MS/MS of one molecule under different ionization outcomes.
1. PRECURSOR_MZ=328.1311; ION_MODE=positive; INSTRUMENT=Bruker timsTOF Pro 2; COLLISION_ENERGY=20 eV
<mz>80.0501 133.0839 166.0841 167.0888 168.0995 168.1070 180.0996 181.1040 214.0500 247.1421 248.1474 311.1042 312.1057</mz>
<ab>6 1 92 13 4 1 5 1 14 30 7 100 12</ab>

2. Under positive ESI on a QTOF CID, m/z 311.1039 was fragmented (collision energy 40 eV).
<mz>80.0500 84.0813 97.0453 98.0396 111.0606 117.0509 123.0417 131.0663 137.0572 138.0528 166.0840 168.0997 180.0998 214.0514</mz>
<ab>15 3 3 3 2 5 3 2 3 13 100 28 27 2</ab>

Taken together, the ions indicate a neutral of 310.0973 from 328.1311 as [M+NH4]+, 310.0966 from 311.1039 as [M+H]+.
1. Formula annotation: C12H17F3N2O2S
2. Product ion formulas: from the [M+NH4]+ precursor, 311.1042 C12H18F3N2O2S+; 168.0995 C7H13F3N+; 166.0841 C7H11F3N+
3. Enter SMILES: C1CC1(C#N)CS(=O)(=O)N1CCCC(CC(F)(F)F)C1
